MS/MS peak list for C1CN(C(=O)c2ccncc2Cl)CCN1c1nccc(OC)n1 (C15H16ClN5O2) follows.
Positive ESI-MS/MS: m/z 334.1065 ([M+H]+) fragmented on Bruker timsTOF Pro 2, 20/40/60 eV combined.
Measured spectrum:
moderate [5 to 30%]: 152.082 [C7H10N3O+] 84.984 183.033 [C8H8ClN2O+] 109.040 [C5H5N2O+] 76.018 [C5H2N+]
intense [over 30%]: 334.107 [C15H17ClN5O2+] 139.990 [C6H3ClNO+] 111.995 [C5H3ClN+]
Ion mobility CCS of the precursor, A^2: 176.2
